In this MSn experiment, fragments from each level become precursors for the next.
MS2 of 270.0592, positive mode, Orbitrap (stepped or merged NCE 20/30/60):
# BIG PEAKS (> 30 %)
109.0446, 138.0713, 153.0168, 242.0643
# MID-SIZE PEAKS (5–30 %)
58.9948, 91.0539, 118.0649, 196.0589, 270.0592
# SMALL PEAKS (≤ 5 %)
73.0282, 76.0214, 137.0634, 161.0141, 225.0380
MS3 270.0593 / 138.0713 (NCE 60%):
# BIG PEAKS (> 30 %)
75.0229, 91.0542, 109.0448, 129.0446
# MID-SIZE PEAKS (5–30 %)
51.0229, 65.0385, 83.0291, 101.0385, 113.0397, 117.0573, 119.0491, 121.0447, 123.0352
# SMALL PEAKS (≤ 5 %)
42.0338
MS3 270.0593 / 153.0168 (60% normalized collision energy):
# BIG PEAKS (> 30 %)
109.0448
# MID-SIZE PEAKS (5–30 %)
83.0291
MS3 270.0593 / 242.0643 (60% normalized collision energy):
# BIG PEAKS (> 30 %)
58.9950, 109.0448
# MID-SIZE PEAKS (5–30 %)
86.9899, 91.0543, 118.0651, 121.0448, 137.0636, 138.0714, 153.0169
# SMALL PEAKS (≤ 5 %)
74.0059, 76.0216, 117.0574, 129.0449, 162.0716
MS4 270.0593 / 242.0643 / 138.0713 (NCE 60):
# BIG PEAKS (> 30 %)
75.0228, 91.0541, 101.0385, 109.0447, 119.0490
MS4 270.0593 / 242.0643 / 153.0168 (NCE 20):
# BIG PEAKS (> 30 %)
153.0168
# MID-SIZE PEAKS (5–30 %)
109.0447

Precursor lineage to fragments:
C12H13FNO3S+, minus C4H4O3S gives C8H9FN+
C12H13FNO3S+, minus C4H7NO3 gives C8H6FS+
C12H13FNO3S+, minus CO gives C11H13FNO2S+, minus C3H4O2S gives C8H9FN+
C12H13FNO3S+, minus CO gives C11H13FNO2S+, minus C3H7NO2 gives C8H6FS+
Adduct	[M+H]+
Formula	C12H12FNO3S
Smiles	O=C(O)C1CSC(Cc2ccc(F)cc2)C(=O)N1
